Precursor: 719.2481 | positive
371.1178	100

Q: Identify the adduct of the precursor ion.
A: [2M+Na]+
Q: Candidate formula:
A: C18H18F2N2O3
Q: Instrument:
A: Bruker timsTOF Pro 2
Q: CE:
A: 20/40/60 eV combined
Q: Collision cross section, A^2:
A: 257.6
